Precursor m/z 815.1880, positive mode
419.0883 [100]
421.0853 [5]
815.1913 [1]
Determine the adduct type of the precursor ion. [2M+Na]+. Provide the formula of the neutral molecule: C20H17ClN4O3. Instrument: Bruker timsTOF Pro 2. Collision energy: 20 eV. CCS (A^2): 270.2.
